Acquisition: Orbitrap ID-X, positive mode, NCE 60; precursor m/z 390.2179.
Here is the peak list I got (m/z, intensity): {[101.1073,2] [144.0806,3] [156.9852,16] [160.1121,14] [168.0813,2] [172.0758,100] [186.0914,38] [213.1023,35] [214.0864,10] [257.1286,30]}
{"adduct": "[M+H]+", "formula": "C24H27N3O2", "smiles": "Cc1ccc2cc(CCC(=O)NCCN3CCc4ccccc4C3)c(=O)[nH]c2c1", "name": "3-(2-HYDROXY-7-METHYLQUINOLIN-3-YL)-N-[2-(1,2,3,4-TETRAHYDROISOQUINOLIN-2-YL)ETHYL]PROPANAMIDE"}
